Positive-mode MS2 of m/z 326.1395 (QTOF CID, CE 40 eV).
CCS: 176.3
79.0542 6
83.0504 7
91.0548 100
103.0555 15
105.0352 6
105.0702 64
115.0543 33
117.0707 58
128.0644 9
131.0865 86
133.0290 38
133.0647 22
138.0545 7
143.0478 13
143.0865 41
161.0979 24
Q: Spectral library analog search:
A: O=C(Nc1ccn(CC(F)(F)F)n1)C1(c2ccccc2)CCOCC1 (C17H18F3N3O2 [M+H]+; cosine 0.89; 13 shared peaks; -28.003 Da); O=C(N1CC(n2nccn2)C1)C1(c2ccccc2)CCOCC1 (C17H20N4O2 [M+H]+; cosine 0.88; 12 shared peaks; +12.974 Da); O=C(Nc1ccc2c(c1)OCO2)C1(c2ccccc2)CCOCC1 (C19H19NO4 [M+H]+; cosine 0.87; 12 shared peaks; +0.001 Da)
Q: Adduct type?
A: [M+H]+
Q: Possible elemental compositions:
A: C19H19NO4 (+2.5 ppm), C13H21F2NO6 (-4.5 ppm), C10H24N5O3PS (-4.7 ppm), C17H16FN5O (-5.1 ppm), C14H17F2N5O2 (-8.6 ppm); 44 CHNOPSFCl formulas within 10 ppm
Q: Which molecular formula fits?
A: C19H19NO4
Q: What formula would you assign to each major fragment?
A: 143.0865 C11H11+, 131.0865 C10H11+, 117.0707 C9H9+, 105.0702 C8H9+, 91.0548 C7H7+
Q: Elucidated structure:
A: O=C(O)c1cccc(NC(=O)C2(c3ccccc3)CCOCC2)c1
